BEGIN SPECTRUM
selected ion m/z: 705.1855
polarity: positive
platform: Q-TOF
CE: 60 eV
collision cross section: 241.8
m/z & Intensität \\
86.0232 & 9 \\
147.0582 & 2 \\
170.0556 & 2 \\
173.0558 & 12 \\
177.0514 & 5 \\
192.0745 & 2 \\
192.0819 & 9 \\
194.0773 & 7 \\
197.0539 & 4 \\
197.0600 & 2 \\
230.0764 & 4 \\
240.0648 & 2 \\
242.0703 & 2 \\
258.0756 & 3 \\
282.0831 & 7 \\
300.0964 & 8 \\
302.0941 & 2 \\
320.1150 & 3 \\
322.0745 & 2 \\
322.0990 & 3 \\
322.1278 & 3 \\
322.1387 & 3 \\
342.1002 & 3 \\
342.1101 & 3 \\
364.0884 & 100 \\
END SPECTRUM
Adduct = [2M+Na]+
Neutral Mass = 341.0987
Formula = C15H14F3N3O3
Fragments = 192.0819 C11H11FNO+, 177.0514 C11H7F2+, 86.0232 C3H4NO2+
Smiles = Cc1nc(C(=O)N2CC(O)CC2c2ccccc2C(F)(F)F)no1
